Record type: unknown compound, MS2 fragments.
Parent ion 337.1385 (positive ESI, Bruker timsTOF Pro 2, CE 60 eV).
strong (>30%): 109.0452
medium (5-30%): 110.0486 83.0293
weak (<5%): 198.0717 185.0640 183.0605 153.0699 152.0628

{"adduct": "[M+H]+", "formula": "C17H21FN2O2S", "smiles": "c1ccc(CNc2ccc(S(=O)(=O)N(CC)CC)cc2)c(F)c1", "name": "N,N-diethyl-4-{[(2-fluorophenyl)methyl]amino}benzene-1-sulfonamide"}
